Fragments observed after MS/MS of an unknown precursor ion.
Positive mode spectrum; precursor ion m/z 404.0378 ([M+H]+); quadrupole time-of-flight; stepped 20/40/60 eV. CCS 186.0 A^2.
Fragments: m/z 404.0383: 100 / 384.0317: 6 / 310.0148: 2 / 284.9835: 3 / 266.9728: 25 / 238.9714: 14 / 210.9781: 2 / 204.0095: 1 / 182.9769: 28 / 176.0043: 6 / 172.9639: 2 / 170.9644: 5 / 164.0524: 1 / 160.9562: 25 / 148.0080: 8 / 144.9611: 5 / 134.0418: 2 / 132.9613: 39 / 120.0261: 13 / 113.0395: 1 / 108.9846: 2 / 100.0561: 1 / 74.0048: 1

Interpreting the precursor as [M+H]+ gives M = 404.0378 - 1.0073, i.e. 403.0305 Da.
Within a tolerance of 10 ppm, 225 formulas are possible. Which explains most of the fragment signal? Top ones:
C11H10ClF4N5O5 -0.3 ppm, 100%
C16H13Cl2F2N3O3 +0.8 ppm, 100%
C12H8F3N7O4S -1.3 ppm, 100%
On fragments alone C16H13Cl2F2N3O3 and C11H10ClF4N5O5 are a draw. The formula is C16H13Cl2F2N3O3 (+0.8 ppm, RDBE 10).
Proposed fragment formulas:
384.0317 C16H13Cl2FN3O3+, loss of hydrogen fluoride (FH)
266.9728 C11H5Cl2N2O2+, loss of C5H9F2NO
120.0261 C4H4F2NO+, loss of C12H10Cl2N2O2
Fragment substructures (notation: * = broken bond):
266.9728 *C(=O)c1ccc(Oc2cccc(Cl)c2Cl)nn1
The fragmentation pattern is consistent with O=C(c1ccc(Oc2cccc(Cl)c2Cl)nn1)N1CCOCC(F)(F)C1, formula C16H13Cl2F2N3O3.
